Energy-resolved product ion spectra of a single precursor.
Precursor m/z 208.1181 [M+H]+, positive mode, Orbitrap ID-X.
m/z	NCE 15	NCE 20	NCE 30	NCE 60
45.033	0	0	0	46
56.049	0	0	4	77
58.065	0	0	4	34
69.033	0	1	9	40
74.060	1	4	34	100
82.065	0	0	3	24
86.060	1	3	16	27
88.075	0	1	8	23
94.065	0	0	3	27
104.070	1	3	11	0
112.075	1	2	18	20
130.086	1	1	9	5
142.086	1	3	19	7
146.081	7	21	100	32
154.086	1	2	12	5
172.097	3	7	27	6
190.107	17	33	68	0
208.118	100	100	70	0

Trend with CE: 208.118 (C8H18NO5+) dominant early, 74.060 (C3H8NO+) dominant late.
{"fragments": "190.107 C8H16NO4+; 172.097 C8H14NO3+; 154.086 C8H12NO2+; 146.081 C6H12NO3+; 142.086 C7H12NO2+; 112.075 C6H10NO+; 104.070 C4H10NO2+; 94.065 C6H8N+", "formula": "C8H17NO5", "class": "Piperidines", "np_class": "Alkaloids; Ornithine alkaloids; Pyrrolidine alkaloids", "smiles": "OCCN1CC(O)C(O)C(O)C1CO", "name": "Miglitol"}
